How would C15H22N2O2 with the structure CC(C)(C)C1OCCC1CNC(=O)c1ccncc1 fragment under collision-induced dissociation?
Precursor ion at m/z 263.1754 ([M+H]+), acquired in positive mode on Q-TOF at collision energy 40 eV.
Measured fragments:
m/z 263.175=141 C15H23N2O2+;159.091=50 C10H11N2+;149.108=71 C9H13N2+;139.113=324 C9H15O+;137.072=501 C7H9N2O+;135.056=1000 C7H7N2O+;123.056=463 C6H7N2O+;121.102=76 C9H13+;109.077=66 C6H9N2+;108.045=67 C6H6NO+;107.037=253 C6H5NO+;106.029=97 C6H4NO+;96.045=165 C5H6NO+;80.050=596 C5H6N+;79.042=461 C5H5N+;78.034=48 C5H4N+
CCS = 172.9
